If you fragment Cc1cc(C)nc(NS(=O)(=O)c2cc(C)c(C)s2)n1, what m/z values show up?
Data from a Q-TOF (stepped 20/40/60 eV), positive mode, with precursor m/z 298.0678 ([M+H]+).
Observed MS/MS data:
Ion m/z: 81.0467,95.0614,97.0118,99.0271,107.0614,111.0272,122.0721,127.0219,174.9887,186.0343,204.0443,234.1067,298.0690
Intensity: 32,121,20,61,31,40,80,85,65,999,23,34,410
ann: -,C5H7N2+,C5H5S+,C5H7S+,C6H7N2+,C6H7S+,C6H8N3+,-,C6H7O2S2+,C6H8N3O2S+,-,-,C12H16N3O2S2+
Ion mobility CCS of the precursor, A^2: 166.8
